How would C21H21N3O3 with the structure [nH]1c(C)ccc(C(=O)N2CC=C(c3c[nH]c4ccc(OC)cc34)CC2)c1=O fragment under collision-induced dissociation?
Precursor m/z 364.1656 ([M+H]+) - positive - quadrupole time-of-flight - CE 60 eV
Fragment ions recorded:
strong (>30%): 168.080 [C12H10N+] 169.085 169.089 [C12H11N+] 180.080 [C13H10N+] 196.075 197.084 [C13H11NO+] 212.107 [C14H14NO+]
medium (5-30%): 211.102 [C14H13NO+]
